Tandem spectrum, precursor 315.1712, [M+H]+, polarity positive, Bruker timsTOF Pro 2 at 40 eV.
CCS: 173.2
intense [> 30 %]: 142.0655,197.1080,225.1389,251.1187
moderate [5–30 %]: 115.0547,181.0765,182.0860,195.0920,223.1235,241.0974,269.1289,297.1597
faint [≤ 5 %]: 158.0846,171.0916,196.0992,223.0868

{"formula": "C18H22N2O3", "smiles": "CCOC(=O)C1CCCN(c2nc3ccccc3cc2CO)C1"}
